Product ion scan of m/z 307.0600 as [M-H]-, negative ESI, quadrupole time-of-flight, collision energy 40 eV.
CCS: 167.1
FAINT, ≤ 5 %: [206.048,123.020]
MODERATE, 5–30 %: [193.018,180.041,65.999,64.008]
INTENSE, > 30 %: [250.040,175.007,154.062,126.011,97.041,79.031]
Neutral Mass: 308.0676
Formula: C13H13ClN4O3
Fragments: 250.040 C11H9ClN3O2-; 180.041 C7H6N3O3-; 154.062 C6H8N3O2-; 126.011 C6H5ClN-; 123.020 C5H3N2O2-
Groups: amide; benzene ring; pyrimidine; aryl chloride
Smiles: Cn1c(N)c(C(=O)Nc2cccc(Cl)c2)c(=O)n(C)c1=O
